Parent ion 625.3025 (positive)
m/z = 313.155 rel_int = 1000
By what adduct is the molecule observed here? [2M+H]+
Determine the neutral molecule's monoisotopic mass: 312.1474
Which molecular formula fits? C18H20N2O3
Major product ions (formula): 313.155 C18H21N2O3+
Instrument: Bruker timsTOF Pro 2
Energy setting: 20 eV
CCS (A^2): 257.4
